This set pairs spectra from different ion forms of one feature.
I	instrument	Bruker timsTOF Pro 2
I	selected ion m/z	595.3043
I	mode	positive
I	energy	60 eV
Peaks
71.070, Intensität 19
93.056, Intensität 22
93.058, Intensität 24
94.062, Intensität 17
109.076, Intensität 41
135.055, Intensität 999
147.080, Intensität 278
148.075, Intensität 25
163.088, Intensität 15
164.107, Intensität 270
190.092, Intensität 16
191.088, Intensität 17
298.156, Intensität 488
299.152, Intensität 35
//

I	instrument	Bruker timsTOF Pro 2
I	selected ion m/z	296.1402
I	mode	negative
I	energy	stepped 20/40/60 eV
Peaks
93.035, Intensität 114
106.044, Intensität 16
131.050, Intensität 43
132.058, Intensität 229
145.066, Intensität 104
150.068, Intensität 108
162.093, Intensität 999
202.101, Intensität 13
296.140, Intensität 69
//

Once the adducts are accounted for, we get 297.1485 from 595.3043 as [2M+H]+, 297.1475 from 296.1402 as [M-H]-.
1. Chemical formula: C17H19N3O2
2. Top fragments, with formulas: from the [M-H]- precursor, 162.093 C10H12NO-; 150.068 C7H8N3O-; 145.066 C10H9O-; 132.058 C7H6N3-; 93.035 C6H5O-
3. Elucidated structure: O=C(NCc1cccnc1)N1CCCC1c1ccc(O)cc1
